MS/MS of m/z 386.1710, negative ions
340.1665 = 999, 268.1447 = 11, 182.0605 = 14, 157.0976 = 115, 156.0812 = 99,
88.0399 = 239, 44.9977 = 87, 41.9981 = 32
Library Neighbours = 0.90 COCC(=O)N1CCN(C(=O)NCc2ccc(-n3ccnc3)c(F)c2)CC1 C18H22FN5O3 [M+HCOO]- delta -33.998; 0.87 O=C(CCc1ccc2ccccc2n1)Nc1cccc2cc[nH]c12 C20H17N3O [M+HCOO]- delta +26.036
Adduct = [M+HCOO]-
Formula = C19H23N3O3
Diagnostic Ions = 41.9981 = cyanate
Smiles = COCC(=O)N1CCN(C(=O)c2c[nH]cc2Cc2ccccc2)CC1
Instrument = Orbitrap ID-X, MSn scans merged into one pseudo-MS2
Collision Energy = stepped or merged NCE 15/20/40/60
